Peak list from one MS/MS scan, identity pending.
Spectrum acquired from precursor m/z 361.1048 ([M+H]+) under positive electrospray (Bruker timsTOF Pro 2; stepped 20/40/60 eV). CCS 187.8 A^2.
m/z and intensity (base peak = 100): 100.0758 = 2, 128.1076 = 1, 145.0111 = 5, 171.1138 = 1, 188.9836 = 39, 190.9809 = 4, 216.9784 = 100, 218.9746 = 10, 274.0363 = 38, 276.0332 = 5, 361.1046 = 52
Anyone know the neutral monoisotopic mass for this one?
360.0966
Formula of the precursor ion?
C18H21N2O2S2+
What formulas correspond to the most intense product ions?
274.0363 C14H12NOS2+; 216.9784 C11H5OS2+; 188.9836 C10H5S2+
The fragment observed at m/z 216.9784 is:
C11H5OS2+
What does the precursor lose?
C4H9NO (morpholine) to 274.0363
State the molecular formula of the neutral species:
C18H20N2O2S2
How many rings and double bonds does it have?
10
Substructures:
amide; tertiary amine; benzene ring; morpholine; thiophene
Can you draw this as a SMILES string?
O=C(NCCCN1CCOCC1)c1cc2sc3ccccc3c2s1
